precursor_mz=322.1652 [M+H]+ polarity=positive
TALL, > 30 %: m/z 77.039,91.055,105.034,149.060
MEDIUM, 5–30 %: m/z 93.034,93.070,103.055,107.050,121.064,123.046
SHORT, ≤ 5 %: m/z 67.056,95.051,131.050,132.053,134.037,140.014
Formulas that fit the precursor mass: C17H23NO5 (+0.9 ppm), C12H24ClF4N3 (-4.9 ppm), C11H21F2N7S (+10.0 ppm); 28 CHNOPSFCl formulas within 10 ppm
Provide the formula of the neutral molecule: C17H23NO5
Elemental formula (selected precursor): C17H24NO5+
What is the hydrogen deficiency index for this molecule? 7
Predicted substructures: carboxylic acid, secondary amine, benzene ring
2D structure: O=C(O)C(CNCc1cccc2c1OCCO2)C1CCOCC1
MS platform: Bruker timsTOF Pro 2
Collision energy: 60 eV
CCS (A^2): 172.9
